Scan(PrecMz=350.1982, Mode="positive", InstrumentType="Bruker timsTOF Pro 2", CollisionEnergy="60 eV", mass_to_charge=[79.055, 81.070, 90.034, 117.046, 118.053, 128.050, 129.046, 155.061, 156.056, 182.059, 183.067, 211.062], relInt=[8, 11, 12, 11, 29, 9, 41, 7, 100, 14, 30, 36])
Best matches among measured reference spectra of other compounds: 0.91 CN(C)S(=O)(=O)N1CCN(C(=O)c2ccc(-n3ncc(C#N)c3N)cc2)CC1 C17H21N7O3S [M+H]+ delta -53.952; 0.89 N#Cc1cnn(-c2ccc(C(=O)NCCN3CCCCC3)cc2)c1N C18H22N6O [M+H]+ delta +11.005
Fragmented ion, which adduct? [M+H]+
What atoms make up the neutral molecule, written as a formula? C20H23N5O
MS2 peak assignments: 211.062 C11H7N4O+; 183.067 C10H7N4+; 156.056 C9H6N3+; 128.050 C9H6N+; 90.034 C6H4N+; 81.070 C6H9+; 79.055 C6H7+
Connectivity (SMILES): N#Cc1cnn(-c2ccc(C(=O)N3CCCC3C3CCCC3)cc2)c1N
Name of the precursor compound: 5-amino-1-[4-(2-cyclopentylpyrrolidine-1-carbonyl)phenyl]-1H-pyrazole-4-carbonitrile
